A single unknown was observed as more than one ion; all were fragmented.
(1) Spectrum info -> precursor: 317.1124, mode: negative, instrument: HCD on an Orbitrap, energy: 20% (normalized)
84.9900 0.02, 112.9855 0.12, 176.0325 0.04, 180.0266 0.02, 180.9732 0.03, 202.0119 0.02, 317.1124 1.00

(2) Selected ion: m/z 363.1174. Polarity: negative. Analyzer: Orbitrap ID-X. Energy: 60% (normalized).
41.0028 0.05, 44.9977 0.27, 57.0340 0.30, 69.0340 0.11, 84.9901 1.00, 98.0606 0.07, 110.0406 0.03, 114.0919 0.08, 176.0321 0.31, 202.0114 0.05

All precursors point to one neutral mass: 318.1197 from 317.1124 as [M-H]-, 318.1192 from 363.1174 as [M+HCOO]-.
Question: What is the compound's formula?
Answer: C14H17F3N2O3
Question: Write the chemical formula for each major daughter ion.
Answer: from the [M+HCOO]- precursor, 114.0919 C6H12NO-; 98.0606 C5H8NO-; 84.9901 CF3O-; 69.0340 C4H5O-; 57.0340 C3H5O-
Question: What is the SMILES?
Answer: CC1(O)CCN(C(=O)Nc2ccc(OC(F)(F)F)cc2)CC1
